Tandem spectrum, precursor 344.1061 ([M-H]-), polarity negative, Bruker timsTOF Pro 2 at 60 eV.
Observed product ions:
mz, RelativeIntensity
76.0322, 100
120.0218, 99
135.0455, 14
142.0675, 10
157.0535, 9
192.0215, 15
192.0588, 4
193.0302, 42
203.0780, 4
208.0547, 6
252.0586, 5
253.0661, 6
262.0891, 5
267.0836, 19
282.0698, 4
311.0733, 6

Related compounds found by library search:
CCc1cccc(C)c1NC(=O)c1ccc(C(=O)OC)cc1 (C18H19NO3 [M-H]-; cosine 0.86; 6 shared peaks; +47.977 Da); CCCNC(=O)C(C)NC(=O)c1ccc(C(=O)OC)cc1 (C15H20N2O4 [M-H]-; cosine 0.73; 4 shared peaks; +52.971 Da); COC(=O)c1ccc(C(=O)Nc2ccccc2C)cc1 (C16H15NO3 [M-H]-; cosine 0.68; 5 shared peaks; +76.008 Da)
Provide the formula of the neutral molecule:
C19H20ClNO3
Output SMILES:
CCc1ccc(Cl)c(CC)c1NC(=O)c1cccc(C(=O)OC)c1
